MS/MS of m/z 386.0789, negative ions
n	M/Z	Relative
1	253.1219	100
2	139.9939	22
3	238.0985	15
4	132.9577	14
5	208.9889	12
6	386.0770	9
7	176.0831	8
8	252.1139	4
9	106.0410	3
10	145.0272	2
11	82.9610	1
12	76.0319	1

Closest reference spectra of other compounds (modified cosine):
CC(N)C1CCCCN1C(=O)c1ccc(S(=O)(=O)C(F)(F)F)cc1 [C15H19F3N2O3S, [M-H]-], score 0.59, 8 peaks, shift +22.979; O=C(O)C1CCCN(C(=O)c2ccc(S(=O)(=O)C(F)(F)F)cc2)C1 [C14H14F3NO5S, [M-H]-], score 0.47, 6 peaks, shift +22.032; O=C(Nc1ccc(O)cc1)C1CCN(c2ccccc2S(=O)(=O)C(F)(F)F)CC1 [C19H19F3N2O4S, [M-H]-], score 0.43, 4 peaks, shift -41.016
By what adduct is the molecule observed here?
[M-H]-
Which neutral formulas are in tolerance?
C16H16F3N3O3S (-0.7 ppm), C10H22Cl2F3N5OS (-3.2 ppm), C9H21F3N3O6PS (+5.4 ppm), C13H18Cl2F3N5O (+5.5 ppm), C14H18FN5O3S2 (+6.9 ppm); 168 CHNOPSFCl formulas within 10 ppm
Give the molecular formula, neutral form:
C16H16F3N3O3S
Total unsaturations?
9
In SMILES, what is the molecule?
Cc1cc(NC(=O)c2ccc(S(=O)(=O)C(F)(F)F)cc2)nc(C(C)C)n1
Instrument:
Bruker timsTOF Pro 2
Collision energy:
40 eV
CCS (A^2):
192.1
